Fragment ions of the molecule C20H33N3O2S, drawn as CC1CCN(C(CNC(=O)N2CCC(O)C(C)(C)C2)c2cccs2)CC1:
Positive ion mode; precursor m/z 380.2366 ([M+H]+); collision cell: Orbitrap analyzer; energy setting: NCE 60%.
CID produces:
(43.0177, 4)
(55.0540, 6)
(57.0332, 7)
(57.0696, 15)
(67.0539, 10)
(69.0695, 6)
(70.0648, 9)
(82.0284, 9)
(83.0852, 4)
(93.0696, 4)
(95.0852, 40)
(96.0805, 6)
(100.1118, 6)
(110.0598, 4)
(110.0958, 4)
(112.1117, 27)
(113.0957, 17)
(138.0910, 100)
(152.0164, 5)
(156.1016, 16)
